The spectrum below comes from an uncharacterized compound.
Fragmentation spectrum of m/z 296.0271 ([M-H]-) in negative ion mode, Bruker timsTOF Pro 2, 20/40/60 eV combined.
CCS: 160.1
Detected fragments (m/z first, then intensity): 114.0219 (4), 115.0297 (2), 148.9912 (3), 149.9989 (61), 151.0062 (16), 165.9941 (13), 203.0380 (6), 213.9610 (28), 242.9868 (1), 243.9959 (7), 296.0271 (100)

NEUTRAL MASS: 297.0339
FRAGMENTS: 243.9959 C8H7ClN3O2S-, 213.9610 C7H3ClN2O2S-, 151.0062 C7H4ClN2-, 149.9989 C7H3ClN2-, 148.9912 C7H2ClN2-, 114.0219 C7H2N2-
FORMULA: C12H12ClN3O2S
RDBE: 8
GROUPS: sulfonamide, pyridine, aryl chloride, alkyne
SMILES: CC#CCN(C)S(=O)(=O)c1c[nH]c2ncc(Cl)cc12
